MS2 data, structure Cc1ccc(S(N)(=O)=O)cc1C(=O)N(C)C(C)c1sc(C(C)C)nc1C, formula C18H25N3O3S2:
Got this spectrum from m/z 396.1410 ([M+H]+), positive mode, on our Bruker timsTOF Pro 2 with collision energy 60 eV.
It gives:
89.0392 19
106.0656 35
126.0377 54
127.0454 100
142.0689 70
154.0689 18
168.0845 29
198.0228 77
